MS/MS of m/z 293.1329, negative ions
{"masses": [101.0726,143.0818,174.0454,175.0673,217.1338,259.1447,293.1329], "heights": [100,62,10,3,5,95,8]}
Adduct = [M-H]-
Neutral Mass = 294.1402
Formula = C15H22N2O2S
Fragments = 174.0454 C6H10N2O2S-, 143.0818 C6H11N2O2-, 101.0726 C4H9N2O-
Rdbe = 6
Smiles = S(CC(=O)NCCNC(C)=O)Cc1cc(C)ccc1C
Instrument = Bruker timsTOF Pro 2
Collision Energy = stepped 20/40/60 eV
Ccs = 172.3
